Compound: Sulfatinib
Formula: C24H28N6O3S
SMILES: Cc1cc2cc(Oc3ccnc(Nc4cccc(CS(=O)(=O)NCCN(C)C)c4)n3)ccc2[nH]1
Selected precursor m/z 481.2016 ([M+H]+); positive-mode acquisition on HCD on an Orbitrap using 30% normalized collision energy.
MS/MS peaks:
{329.1392|100; 72.0804|24 (C4H10N+); 347.1497|9; 89.1069|7 (C4H13N2+); 481.2012|6 (C24H29N6O3S+); 87.0913|2 (C4H11N2+)}
